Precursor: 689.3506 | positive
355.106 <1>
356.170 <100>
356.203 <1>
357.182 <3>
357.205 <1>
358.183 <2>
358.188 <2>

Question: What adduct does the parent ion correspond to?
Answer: [2M+Na]+
Question: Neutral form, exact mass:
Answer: 333.1801
Question: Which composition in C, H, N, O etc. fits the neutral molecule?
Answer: C16H23N5O3
Question: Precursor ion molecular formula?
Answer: C32H46N10NaO6+
Question: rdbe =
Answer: 8
Question: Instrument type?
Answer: Bruker timsTOF Pro 2
Question: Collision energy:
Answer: 40 eV
Question: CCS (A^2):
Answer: 261.4
